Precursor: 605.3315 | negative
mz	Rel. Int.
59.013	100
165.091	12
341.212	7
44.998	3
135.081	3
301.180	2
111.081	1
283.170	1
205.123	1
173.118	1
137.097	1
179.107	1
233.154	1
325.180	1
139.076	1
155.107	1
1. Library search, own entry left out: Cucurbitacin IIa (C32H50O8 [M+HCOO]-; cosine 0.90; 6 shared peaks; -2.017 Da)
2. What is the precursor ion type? [M+HCOO]-
3. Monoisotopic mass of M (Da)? 560.3349
4. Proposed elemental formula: C32H48O8
5. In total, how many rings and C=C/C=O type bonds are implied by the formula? 9
6. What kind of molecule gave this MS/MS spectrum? Steroids and steroid derivatives
7. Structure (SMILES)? CC(=O)OC(C)(C)CCC(=O)C(C)(O)C1C(O)CC2(C)C3CC=C4C(CC(O)C(=O)C4(C)C)C3(C)C(=O)CC12C
8. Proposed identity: Dihydrocucurbitacin b
9. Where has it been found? Bryonia alba, Wilbrandia ebracteata, Bryonia dioica, among others
10. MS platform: Orbitrap ID-X
11. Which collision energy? NCE 60%
